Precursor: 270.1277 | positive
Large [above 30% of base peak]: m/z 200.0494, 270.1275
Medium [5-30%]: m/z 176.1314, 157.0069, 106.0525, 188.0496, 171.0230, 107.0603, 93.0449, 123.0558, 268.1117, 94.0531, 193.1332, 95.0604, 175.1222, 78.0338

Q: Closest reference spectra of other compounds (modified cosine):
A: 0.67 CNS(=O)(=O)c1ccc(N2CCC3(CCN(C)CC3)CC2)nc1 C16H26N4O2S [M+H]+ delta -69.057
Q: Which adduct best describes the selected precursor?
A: [M+H]+
Q: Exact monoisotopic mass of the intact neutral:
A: 269.1198
Q: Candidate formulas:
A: C12H19N3O2S (+2.3 ppm), C11H24ClNO2S (-4.5 ppm), C14H17F2NO2 (-8.6 ppm); 18 CHNOPSFCl formulas within 10 ppm
Q: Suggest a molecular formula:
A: C12H19N3O2S
Q: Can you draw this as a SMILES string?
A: CNS(=O)(=O)c1ccc(N2CCCCCC2)nc1
Q: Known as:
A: 6-(azepan-1-yl)-N-methylpyridine-3-sulfonamide
Q: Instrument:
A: Bruker timsTOF Pro 2
Q: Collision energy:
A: 40 eV
Q: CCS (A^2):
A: 162.5
